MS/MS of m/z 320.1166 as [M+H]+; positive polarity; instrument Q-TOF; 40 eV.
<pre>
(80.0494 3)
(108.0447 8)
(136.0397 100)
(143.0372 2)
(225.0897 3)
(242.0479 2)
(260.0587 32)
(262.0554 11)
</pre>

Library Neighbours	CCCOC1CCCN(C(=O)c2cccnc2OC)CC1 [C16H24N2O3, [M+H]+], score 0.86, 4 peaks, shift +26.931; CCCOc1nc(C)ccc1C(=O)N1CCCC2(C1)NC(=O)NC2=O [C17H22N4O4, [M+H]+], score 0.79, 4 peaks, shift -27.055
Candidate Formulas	C9H17F4N5OS (+1.0 ppm), C7H20ClFN7O2P (+1.4 ppm), C16H18ClN3O2 (+1.8 ppm); 54 CHNOPSFCl formulas within 10 ppm
Formula	C16H18ClN3O2
Precursor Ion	C16H19ClN3O2+
Smiles	C(=O)(Nc1cccc(Cl)c1NC(C)C)c1ccc(C)[nH]c1=O
